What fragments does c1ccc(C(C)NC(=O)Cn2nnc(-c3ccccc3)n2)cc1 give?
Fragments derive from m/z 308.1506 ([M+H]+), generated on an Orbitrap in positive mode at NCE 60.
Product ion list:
58.0285; 56 | 68.0491; 54 | 79.0538; 39 | 91.0539; 162 | 100.0753; 35 | 104.0490; 64 | 105.0695; 999 | 114.0910; 56 | 115.0538; 62 | 117.0695; 272 | 121.0643; 45
